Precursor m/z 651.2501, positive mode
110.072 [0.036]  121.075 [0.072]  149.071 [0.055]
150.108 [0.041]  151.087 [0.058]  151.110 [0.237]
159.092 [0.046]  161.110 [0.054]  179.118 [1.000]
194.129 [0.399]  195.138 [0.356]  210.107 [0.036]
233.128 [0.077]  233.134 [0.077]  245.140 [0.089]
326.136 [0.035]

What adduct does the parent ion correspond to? [2M+H]+
Uncharged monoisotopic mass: 325.1209
Molecular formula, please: C13H19N5O3S
Assign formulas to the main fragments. 194.129 C10H16N3O+, 179.118 C10H15N2O+, 121.075 C7H9N2+
In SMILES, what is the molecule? CCn1cc(C2OCCCC2NS(=O)(=O)c2ncc[nH]2)cn1
Instrument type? Bruker timsTOF Pro 2
Which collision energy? 60 eV
CCS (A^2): 238.2
